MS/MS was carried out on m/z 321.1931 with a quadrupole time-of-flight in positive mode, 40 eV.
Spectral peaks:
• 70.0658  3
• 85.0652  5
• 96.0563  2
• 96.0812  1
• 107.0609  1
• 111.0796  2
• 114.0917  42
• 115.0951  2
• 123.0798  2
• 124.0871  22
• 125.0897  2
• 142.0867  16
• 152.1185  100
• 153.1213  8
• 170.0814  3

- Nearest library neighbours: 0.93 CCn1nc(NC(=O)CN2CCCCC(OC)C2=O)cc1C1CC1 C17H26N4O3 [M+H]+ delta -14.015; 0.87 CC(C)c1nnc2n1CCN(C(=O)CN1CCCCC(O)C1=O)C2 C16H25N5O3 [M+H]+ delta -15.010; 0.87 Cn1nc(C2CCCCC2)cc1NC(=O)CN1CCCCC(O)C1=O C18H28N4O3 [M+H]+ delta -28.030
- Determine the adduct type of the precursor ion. [M+H]+
- Suggest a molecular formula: C16H24N4O3
- SMILES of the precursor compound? CCn1nc(NC(=O)CN2CCCCC(O)C2=O)cc1C1CC1
- Compound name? N-(5-cyclopropyl-1-ethyl-1H-pyrazol-3-yl)-2-(3-hydroxy-2-oxoazepan-1-yl)acetamide
